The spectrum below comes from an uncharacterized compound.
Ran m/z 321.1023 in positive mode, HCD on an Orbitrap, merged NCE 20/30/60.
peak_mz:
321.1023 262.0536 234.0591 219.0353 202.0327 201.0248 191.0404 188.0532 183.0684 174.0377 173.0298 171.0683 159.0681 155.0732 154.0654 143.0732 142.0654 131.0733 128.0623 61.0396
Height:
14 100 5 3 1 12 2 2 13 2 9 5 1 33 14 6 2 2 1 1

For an [M+H]+ ion, the uncharged species has mass 321.1023 - 1.0073 = 320.0950 Da.
Candidate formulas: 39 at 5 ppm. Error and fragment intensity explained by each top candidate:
C11H17FN4O4S -1.3 ppm, 90%
C12H10F2N8O +1.4 ppm, 87%
C9H11F3N8O2 -2.1 ppm, 87%
C14H16N4O3S +2.2 ppm, 100%
Chosen: C14H16N4O3S. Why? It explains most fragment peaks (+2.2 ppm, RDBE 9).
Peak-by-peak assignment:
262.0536 C13H12NO3S+, loss of CH5N3
234.0591 C12H12NO2S+, loss of C2H5N3O
219.0353 C11H9NO2S+, loss of C3H8N3O
201.0248 C11H7NOS+, loss of C3H10N3O2
173.0298 C10H7NS+, loss of C4H10N3O3
154.0654 C11H8N+, loss of C3H9N3O3S
What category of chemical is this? Substituted pyrroles
Hit: Eniporide, C14H16N4O3S, c1cccn1-c1cc(C)c(C(=O)N=C(N)N)cc1S(C)(=O)=O
